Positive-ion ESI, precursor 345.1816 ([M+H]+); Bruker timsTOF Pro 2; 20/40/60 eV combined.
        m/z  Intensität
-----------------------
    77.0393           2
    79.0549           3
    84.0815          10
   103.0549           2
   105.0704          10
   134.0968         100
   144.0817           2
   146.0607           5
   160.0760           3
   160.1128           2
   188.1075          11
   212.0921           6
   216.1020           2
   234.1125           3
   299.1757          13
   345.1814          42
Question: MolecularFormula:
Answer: C19H24N2O4
Question: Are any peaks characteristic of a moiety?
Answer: 77.0393 = phenyl
Question: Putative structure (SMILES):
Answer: Cc1cccc(N2CC(C(=O)NC3(C(=O)O)CCCC3)CC2=O)c1C
